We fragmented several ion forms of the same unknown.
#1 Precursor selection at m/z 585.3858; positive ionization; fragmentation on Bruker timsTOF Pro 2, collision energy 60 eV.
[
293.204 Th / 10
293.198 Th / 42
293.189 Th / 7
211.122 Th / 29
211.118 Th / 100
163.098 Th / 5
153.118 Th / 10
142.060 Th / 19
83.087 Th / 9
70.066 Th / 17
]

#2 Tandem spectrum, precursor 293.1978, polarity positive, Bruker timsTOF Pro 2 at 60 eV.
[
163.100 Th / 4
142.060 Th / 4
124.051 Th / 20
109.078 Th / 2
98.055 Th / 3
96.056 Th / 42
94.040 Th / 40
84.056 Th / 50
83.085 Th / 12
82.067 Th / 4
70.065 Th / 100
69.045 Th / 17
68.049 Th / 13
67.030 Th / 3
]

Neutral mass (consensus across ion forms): 292.1893 from 585.3858 as [2M+H]+, 292.1905 from 293.1978 as [M+H]+
Formula	C15H24N4O2
Fragments	from the [2M+H]+ precursor, 293.198 C15H25N4O2+, 211.118 C9H15N4O2+, 142.060 C5H8N3O2+, 83.087 C6H11+, 70.066 C4H8N+
Name	2-(cyclohexyloxy)-N-[1-(pyrrolidin-3-yl)-1H-pyrazol-3-yl]acetamide
Smiles	O=C(COC1CCCCC1)Nc1ccn(C2CCNC2)n1
